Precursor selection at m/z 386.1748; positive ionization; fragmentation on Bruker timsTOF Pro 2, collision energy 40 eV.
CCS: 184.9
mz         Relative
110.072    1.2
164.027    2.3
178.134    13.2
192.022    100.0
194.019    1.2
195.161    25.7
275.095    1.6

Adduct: [M+H]+
Candidate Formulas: C25H23NO3 (-0.7 ppm), C12H26Cl2FN9 (+0.8 ppm), C20H24ClN5O (+1.5 ppm), C18H29ClN3O2P (-2.8 ppm), C20H26F3NOS (-3.1 ppm); 82 CHNOPSFCl formulas within 10 ppm
Formula: C20H24ClN5O
Precursor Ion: C20H25ClN5O+
Rdbe: 11
Smiles: c1(C(=O)NC2CCCN(c3cc(C)nn3C)C2)c(C)[nH]c2ccc(Cl)cc12
Name: 5-chloro-N-[1-(1,3-dimethyl-1H-pyrazol-5-yl)piperidin-3-yl]-2-methyl-1H-indole-3-carboxamide
